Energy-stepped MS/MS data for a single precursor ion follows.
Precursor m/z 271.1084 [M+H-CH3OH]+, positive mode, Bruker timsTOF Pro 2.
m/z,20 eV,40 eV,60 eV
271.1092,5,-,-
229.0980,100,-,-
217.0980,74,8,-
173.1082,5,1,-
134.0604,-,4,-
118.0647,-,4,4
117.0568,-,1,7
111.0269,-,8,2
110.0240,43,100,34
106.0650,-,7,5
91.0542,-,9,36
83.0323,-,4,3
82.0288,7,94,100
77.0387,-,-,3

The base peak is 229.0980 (C13H13N2O2+) when the collision energy is low and 82.0288 (C4H4NO+) when it is high.
{"fragments": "229.0980 C13H13N2O2+; 217.0980 C12H13N2O2+; 110.0240 C5H4NO2+; 91.0542 C7H7+; 82.0288 C4H4NO+", "formula": "C16H18N2O4", "smiles": "COC(=O)CCN(C(=O)c1cc(C)no1)c1ccccc1C"}
